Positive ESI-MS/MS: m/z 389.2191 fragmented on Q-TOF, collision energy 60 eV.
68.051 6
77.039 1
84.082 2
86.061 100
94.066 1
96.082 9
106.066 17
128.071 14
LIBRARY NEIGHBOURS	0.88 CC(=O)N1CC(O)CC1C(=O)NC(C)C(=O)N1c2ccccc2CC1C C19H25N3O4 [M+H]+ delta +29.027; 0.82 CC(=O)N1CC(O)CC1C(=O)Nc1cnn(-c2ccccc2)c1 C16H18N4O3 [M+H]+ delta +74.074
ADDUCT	[M+H]+
FORMULA	C20H28N4O4
PRECURSOR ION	C20H29N4O4+
FRAGMENTS	128.071 C6H10NO2+, 106.066 C7H8N+, 96.082 C6H10N+, 86.061 C4H8NO+, 68.051 C4H6N+
GROUPS	amide; alcohol; tertiary amine; benzene ring; piperidine; pyrrolidine
SMILES	CC(=O)N1CC(O)CC1C(=O)NC1CCN(CC(=O)Nc2ccccc2)CC1
